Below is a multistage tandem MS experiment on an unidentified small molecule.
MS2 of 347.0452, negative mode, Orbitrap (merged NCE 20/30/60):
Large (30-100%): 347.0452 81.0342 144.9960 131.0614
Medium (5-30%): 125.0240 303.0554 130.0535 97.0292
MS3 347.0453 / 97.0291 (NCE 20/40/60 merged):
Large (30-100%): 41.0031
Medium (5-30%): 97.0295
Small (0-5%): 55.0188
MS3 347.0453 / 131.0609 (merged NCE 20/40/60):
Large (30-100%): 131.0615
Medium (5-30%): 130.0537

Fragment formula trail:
C14H11N4O5S-, minus C9H6N4O3S gives C5H5O2-
By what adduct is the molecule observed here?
[M-H]-
Which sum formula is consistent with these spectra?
C14H12N4O5S
2D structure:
Cc1oc(C(=O)O)cc1S(=O)(=O)Nc1ccccc1-n1ccnn1
